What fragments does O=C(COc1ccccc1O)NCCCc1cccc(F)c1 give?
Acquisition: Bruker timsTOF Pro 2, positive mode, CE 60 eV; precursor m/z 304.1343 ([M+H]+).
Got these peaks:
- ABUNDANT [above 30% of base peak]: 77.0389	109.0452	115.0546	135.0610
- LESS ABUNDANT [5-30%]: 83.0296	95.0492	103.0546	110.0364	123.0438	123.0610	124.0564	133.0450
- LOW ABUNDANCE [below 5%]: 72.0443	73.0524	79.0543	81.0338	101.0389	107.0486	117.0702	121.0456
CCS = 166.3
